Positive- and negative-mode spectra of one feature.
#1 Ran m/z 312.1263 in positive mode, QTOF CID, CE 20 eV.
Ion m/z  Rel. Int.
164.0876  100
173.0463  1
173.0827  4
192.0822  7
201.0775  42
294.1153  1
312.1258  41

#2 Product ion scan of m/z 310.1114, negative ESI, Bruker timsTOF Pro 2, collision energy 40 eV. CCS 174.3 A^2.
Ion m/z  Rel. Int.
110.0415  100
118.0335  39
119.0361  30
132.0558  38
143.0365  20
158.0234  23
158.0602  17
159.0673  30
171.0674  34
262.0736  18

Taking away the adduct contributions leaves 311.1190 from 312.1263 as [M+H]+; 311.1187 from 310.1114 as [M-H]-.
Q: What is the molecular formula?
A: C16H14FN5O
Q: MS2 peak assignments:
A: from the [M-H]- precursor, 171.0674 C9H7N4-; 159.0673 C8H7N4-; 132.0558 C7H6N3-; 119.0361 C5H3N4-; 110.0415 C6H5FN-
Q: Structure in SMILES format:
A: N#Cc1cnc(NC2CCCN(c3ccccc3F)C2=O)cn1
